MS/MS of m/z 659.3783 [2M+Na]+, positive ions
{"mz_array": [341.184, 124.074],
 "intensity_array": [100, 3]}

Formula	C18H26N2O3
Fragments	341.184 C18H26N2NaO3+
Groups	alcohol; methoxy; urea; benzene ring
Smiles	COc1ccc2c(c1)CCCC2CNC(=O)N(CCO)C1CC1
Instrument	Bruker timsTOF Pro 2
Collision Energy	20/40/60 eV combined
Ccs	249.7
